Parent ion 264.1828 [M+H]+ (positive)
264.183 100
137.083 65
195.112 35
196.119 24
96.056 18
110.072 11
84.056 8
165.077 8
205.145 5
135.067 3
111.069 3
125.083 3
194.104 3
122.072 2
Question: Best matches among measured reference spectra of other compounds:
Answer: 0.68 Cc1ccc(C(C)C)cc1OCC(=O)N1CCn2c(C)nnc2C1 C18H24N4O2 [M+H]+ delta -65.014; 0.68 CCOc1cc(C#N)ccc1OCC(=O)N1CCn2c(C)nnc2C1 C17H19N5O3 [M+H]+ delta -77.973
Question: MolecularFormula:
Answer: C13H21N5O
Question: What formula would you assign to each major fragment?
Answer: 196.119 C8H14N5O+; 195.112 C8H13N5O+; 137.083 C6H9N4+
Question: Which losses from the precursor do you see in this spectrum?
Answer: C5H8 (isoprene (C5H8)) to 196.119
Question: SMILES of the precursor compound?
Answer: CNC(=O)C1Cn2c(C)nnc2CN1CC=C(C)C
Question: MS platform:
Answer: Bruker timsTOF Pro 2
Question: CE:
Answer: stepped 20/40/60 eV
